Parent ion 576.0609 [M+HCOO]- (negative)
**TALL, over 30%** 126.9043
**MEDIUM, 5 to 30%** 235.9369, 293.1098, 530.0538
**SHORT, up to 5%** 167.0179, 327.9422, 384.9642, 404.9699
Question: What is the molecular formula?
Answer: C21H21F3IN3O2
Question: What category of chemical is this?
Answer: Benzene and substituted derivatives / Benzoic acids and derivatives
Question: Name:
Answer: Cobimetinib
Question: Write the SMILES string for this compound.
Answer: O=C(c1ccc(F)c(F)c1Nc1ccc(I)cc1F)N1CC(O)(C2CCCCN2)C1
Question: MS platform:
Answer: Orbitrap ID-X
Question: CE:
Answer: stepped or merged NCE 15/20/60
